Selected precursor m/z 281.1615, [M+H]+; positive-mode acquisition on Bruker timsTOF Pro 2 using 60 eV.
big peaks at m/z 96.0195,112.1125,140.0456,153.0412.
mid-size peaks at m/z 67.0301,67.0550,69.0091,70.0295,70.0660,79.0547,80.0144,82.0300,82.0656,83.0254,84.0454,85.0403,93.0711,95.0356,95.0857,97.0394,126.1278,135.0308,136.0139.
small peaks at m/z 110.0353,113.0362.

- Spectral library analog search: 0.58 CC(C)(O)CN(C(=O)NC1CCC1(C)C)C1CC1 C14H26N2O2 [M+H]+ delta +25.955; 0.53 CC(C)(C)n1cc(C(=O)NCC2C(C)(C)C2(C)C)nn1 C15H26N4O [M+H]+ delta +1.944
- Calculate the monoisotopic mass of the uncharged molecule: 280.1535
- Anyone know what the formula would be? C13H20N4O3
- Note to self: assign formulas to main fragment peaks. 153.0412 C5H5N4O2+; 140.0456 C5H6N3O2+; 135.0308 C5H3N4O+; 112.1125 C7H14N+; 96.0195 C3H2N3O+; 95.0857 C7H11+; 70.0660 C4H8N+; 70.0295 C3H4NO+
- Deduced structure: COC(=O)c1cn(CC(=O)N2C(C)CCCC2C)nn1
- Any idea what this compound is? methyl 1-[2-(2,6-dimethylpiperidin-1-yl)-2-oxoethyl]-1H-1,2,3-triazole-4-carboxylate
